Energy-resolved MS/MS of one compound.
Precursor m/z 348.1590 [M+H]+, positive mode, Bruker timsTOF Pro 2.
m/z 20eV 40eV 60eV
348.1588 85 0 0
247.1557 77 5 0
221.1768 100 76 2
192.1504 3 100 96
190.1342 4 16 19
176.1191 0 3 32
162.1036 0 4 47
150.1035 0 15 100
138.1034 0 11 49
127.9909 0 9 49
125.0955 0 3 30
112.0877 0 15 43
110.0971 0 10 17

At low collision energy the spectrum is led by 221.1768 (C12H21N4+); at high energy, 150.1035 (C8H12N3+) takes over.
fragments	247.1557 C13H19N4O+; 221.1768 C12H21N4+; 192.1504 C11H18N3+; 190.1342 C11H16N3+; 176.1191 C10H14N3+; 150.1035 C8H12N3+; 138.1034 C7H12N3+; 127.9909 C5H3ClNO+
formula	C17H22ClN5O
smiles	CC(C)c1n[nH]c(C2CN(C(=O)c3cc(Cl)c[nH]3)CC2C2CC2)n1
